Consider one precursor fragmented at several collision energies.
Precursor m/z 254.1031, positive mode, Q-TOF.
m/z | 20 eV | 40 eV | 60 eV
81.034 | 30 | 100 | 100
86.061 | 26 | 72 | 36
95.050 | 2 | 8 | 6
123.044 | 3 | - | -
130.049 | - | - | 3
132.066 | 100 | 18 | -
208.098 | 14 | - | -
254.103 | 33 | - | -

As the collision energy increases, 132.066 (C5H10NO3+) gives way to 81.034 (C5H5O+) as the dominant ion.
adduct	[M+H]+
fragments	208.098 C11H14NO3+; 132.066 C5H10NO3+; 86.061 C4H8NO+; 81.034 C5H5O+
formula	C12H15NO5
name	4-[3-(furan-2-yl)propanoyl]morpholine-2-carboxylic acid
smiles	O=C(O)C1CN(C(=O)CCc2ccco2)CCO1
